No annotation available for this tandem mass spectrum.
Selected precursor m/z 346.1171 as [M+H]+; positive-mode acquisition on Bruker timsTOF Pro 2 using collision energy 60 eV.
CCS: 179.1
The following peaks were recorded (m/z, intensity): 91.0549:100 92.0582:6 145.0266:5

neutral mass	345.1089
precursor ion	C18H15F3N3O+
fragments	145.0266 C7H4F3+
formula	C18H14F3N3O
rdbe	12
smiles	O=C(Nc1ccnn1Cc1ccccc1)c1cccc(C(F)(F)F)c1
